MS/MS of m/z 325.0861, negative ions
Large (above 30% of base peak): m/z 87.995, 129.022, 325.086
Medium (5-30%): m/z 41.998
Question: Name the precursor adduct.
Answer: [M-H]-
Question: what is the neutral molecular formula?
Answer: C17H15ClN4O
Question: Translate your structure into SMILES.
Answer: Cc1nn(C)c(C(=O)NN=Cc2cccc3ccccc23)c1Cl
Question: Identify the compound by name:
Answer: 4-chloro-1,3-dimethyl-N'-(1-naphthylmethylene)-1H-pyrazole-5-carbohydrazide
Question: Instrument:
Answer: Orbitrap ID-X
Question: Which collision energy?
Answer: stepped or merged NCE 20/45/60
